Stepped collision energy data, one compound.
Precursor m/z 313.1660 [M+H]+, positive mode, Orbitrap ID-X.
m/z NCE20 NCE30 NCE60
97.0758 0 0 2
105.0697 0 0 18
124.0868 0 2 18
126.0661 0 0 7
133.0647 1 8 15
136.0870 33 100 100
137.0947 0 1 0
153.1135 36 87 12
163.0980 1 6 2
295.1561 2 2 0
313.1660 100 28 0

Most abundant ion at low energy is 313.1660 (C17H21N4O2+); at high energy it is 136.0870 (C7H10N3+).
- Propose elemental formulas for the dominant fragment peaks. 153.1135 C7H13N4+; 136.0870 C7H10N3+; 133.0647 C9H9O+; 124.0868 C6H10N3+; 105.0697 C8H9+
- Formula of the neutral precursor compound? C17H20N4O2
- Proposed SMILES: O=C(NCCc1nnc2n1CCC2)C1CCOc2ccccc21
